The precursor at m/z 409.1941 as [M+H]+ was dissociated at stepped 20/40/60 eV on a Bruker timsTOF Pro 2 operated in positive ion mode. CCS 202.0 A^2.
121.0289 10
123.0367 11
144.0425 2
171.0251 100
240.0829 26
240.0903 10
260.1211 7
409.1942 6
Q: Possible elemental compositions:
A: C22H30FO4P (+0.6 ppm), C21H26F2N2O4 (+1.9 ppm), C19H28F4N2OS (+2.4 ppm), C19H34ClFN2S2 (+7.9 ppm); 114 CHNOPSFCl formulas within 10 ppm
Q: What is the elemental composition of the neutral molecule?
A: C21H26F2N2O4
Q: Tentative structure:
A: C1(C2CCOCC2)CN(C(=O)C2CCCN2C(=O)c2ccccc2OC(F)F)C1
Q: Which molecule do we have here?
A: 1-[2-(difluoromethoxy)benzoyl]-2-[3-(oxan-4-yl)azetidine-1-carbonyl]pyrrolidine
